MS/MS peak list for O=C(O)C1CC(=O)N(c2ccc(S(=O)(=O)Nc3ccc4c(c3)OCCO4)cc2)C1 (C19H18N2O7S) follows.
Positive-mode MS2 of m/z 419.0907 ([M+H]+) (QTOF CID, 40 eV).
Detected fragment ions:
104.0524 <999>, 114.0669 <32>, 121.0343 <95>, 150.0520 <980>, 150.0572 <678>, 151.0541 <949>, 151.0599 <946>, 151.0637 <683>, 261.0166 <85>
